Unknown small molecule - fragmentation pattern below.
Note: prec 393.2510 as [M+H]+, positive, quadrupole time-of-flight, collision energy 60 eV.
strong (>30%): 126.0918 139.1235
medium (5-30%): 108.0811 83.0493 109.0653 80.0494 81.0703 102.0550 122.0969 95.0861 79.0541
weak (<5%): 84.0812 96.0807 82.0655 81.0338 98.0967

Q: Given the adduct [M+H]+, what is the neutral mass? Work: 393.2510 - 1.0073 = 392.2437 Da.
Mass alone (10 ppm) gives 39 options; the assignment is C20H32N4O4, error +3.5 ppm, RDBE 7.
What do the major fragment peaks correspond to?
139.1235 C8H15N2+, loss of C12H18N2O4
126.0918 C7H12NO+, loss of C13H21N3O3
109.0653 C7H9O+, loss of C13H24N4O3
108.0811 C7H10N+, loss of C13H23N3O4
83.0493 C5H7O+, loss of C15H26N4O3
Taken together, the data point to CCOC(=O)NCC(=O)N1CCCC(Cc2nc(C3CCCCCC3)no2)C1 (C20H32N4O4).
